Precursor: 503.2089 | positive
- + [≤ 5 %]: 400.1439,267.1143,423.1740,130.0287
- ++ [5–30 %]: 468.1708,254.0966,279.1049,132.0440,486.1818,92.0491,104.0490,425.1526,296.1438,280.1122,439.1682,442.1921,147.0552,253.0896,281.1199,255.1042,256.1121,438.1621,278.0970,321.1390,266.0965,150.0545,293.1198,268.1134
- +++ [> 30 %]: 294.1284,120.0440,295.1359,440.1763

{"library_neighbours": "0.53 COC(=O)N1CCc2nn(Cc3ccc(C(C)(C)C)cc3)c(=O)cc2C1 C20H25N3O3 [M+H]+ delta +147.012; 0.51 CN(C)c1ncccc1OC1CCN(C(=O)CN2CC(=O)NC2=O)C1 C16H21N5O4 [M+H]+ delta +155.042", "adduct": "[M+H]+", "formula": "C31H26N4O3", "fragments": "440.1763 C30H22N3O+; 295.1359 C22H17N+; 294.1284 C22H16N+", "groups": "amide, alcohol, benzene ring, indole, pyrimidine", "smiles": "Cc1c(-c2ccc(C(N)=O)c3[nH]c4cc(C(C)(C)O)ccc4c23)cccc1-n1cnc2ccccc2c1=O", "instrument": "Orbitrap ID-X", "collision_energy": "NCE 60%"}
